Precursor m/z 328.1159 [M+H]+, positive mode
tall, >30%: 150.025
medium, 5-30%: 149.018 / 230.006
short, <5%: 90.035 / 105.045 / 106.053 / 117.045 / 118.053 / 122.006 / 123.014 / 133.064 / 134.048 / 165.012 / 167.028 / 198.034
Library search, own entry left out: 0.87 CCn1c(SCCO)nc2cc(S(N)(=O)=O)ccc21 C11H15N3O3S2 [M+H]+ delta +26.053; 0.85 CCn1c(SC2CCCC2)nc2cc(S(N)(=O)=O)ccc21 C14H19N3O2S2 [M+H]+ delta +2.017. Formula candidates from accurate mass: C8H19Cl2N9O (-1.0 ppm), C13H26ClNO2S2 (-2.2 ppm), C10H18FN3O8 (+2.5 ppm), C14H21N3O2S2 (+3.4 ppm), C16H19F2NO2S (-5.6 ppm); 54 CHNOPSFCl formulas within 10 ppm. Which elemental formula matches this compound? C14H21N3O2S2. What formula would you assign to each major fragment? 230.006 C7H8N3O2S2+. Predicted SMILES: CCCn1c(SC(C)CC)nc2cc(S(N)(=O)=O)ccc21. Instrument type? Bruker timsTOF Pro 2. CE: 60 eV. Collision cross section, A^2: 179.6.
